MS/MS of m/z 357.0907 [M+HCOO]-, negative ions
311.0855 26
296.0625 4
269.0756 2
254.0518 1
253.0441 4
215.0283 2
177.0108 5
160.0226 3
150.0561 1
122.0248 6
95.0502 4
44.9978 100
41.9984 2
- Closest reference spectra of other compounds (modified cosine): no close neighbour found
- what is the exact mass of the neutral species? 312.0932
- Which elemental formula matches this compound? C17H16N2O2S
- Fragment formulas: 311.0855 C17H15N2O2S-, 253.0441 C14H9N2OS-, 122.0248 C6H4NO2-
- Neutral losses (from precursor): CH2O2 (formic acid from the adduct) to 311.0855
- How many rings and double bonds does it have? 11
- Structure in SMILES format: Cc1cc(C(=O)NCc2ccnc(-c3ccsc3)c2)c(C)o1
- MS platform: Orbitrap ID-X, MSn scans merged into one pseudo-MS2
- Which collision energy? merged NCE 15/20/40/60
